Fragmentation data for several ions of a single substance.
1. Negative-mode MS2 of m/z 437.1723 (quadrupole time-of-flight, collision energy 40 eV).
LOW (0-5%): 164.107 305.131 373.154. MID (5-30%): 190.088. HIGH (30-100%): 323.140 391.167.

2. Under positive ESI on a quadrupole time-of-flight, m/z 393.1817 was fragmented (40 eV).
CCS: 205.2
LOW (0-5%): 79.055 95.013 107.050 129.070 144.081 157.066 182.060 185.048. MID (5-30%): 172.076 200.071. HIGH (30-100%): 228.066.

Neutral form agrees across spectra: 392.1741 from 437.1723 as [M+HCOO]-, 392.1744 from 393.1817 as [M+H]+.
What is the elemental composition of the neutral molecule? C23H24N2O4. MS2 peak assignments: from the [M+H]+ precursor, 228.066 C13H10NO3+; 200.071 C12H10NO2+; 172.076 C11H10NO+; 144.081 C10H10N+; 95.013 C5H3O2+. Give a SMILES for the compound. c1(C(C)(C)C)ccc(O)c(NC(=O)c2ccc(C)c(NC(=O)c3ccco3)c2)c1.
